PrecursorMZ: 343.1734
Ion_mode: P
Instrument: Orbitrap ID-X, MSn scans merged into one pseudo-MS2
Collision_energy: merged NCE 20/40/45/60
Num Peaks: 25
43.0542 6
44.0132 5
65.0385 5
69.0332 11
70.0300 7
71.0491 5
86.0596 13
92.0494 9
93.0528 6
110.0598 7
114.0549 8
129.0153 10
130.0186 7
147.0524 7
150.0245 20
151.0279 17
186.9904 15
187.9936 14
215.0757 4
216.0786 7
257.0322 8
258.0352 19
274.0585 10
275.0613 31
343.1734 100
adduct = [M+Na]+
formula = C16H24N4O3
fragments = 147.0524 C6H8N2NaO+, 114.0549 C5H8NO2+, 110.0598 C6H8NO+, 92.0494 C6H6N+, 86.0596 C4H8NO+, 69.0332 C4H5O+, 65.0385 C5H5+, 43.0542 C3H7+
